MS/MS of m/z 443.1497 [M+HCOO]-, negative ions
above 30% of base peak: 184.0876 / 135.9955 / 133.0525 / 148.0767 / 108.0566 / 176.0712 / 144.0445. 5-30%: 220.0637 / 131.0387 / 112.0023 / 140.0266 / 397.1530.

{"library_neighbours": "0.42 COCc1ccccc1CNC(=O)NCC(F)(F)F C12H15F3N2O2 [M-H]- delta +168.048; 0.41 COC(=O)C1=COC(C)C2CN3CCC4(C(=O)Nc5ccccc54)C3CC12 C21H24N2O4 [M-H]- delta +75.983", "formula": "C21H23ClN4O2", "fragments": "184.0876 C11H10N3-, 135.9955 C7H3ClN-, 133.0525 C6H5N4-", "rdbe": "12", "smiles": "COCc1ccccc1CNC(=O)NC(c1ccc(Cl)cc1)c1nccn1C", "name": "1-[(4-chlorophenyl)(1-methyl-1H-imidazol-2-yl)methyl]-3-{[2-(methoxymethyl)phenyl]methyl}urea", "instrument": "Bruker timsTOF Pro 2", "collision_energy": "40 eV", "ccs": "207.7"}
